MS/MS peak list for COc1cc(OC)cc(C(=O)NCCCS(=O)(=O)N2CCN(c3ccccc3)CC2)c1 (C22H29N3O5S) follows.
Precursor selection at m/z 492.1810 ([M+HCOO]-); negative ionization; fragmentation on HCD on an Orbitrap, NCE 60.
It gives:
mz,intensity,formula
64.9696,100,HO2S-
44.9977,88,
63.9618,40,O2S-
180.0657,28,
225.0693,20,C10H13N2O2S-
106.0655,7,
161.1078,5,C10H13N2-
41.9982,2,CNO-
